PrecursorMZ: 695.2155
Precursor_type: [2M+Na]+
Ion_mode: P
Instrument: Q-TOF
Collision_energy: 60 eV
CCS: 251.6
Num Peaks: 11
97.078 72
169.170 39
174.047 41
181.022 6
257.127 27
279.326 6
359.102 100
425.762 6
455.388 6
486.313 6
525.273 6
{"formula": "C16H20N2O4S", "smiles": "CC1CNCCN1C(=O)c1oc2ccccc2c1CS(C)(=O)=O"}
